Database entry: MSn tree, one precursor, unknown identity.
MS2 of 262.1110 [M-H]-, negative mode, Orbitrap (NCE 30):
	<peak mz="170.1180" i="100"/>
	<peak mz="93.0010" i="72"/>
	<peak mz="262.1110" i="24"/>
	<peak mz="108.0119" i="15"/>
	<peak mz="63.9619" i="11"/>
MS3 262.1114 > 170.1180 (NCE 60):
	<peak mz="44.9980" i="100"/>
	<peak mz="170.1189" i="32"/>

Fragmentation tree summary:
C11H20NO4S- -(C2H4O2S)-> C9H16NO2-
FORMULA: C11H21NO4S
SMILES: CCS(=O)(=O)NC(CC1CCCCC1)C(=O)O
